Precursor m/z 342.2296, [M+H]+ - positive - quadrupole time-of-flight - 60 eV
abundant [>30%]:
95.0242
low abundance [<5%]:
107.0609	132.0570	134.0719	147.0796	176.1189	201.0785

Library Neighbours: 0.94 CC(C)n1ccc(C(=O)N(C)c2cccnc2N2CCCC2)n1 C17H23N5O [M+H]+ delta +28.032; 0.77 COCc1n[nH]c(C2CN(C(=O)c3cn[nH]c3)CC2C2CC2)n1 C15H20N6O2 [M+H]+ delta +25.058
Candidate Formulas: C19H27N5O (+2.2 ppm), C19H35NS2 (+3.6 ppm), C18H31NO5 (+6.2 ppm), C16H33F2NO2S (+6.8 ppm); 17 CHNOPSFCl formulas within 10 ppm
Formula: C19H27N5O
Groups: amide; pyridine; pyrrolidine; pyrazole
Smiles: c1(C(=O)N(C)c2cccnc2N2CCCC2)ccn(C(CC)CC)n1
